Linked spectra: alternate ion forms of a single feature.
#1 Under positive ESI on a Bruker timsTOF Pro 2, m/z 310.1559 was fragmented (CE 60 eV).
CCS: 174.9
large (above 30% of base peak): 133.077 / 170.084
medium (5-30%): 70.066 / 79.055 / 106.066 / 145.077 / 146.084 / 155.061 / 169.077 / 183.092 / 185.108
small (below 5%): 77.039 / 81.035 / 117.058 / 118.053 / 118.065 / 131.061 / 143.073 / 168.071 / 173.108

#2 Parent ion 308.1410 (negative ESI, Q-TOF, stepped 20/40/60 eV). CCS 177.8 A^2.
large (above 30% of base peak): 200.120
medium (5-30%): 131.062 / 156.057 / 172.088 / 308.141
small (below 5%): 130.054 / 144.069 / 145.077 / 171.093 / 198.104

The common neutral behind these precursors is 309.1486 from 310.1559 as [M+H]+, 309.1483 from 308.1410 as [M-H]-.
1. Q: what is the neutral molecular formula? C18H19N3O2
2. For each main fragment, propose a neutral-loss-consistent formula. from the [M+H]+ precursor, 185.108 C12H13N2+, 183.092 C12H11N2+, 170.084 C11H10N2+, 169.077 C11H9N2+, 133.077 C8H9N2+
3. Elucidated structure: Cc1ccc2[nH]c(C3CCCN3C(=O)Cc3ccoc3)nc2c1
4. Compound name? 2-(furan-3-yl)-1-[2-(5-methyl-1H-1,3-benzodiazol-2-yl)pyrrolidin-1-yl]ethan-1-one
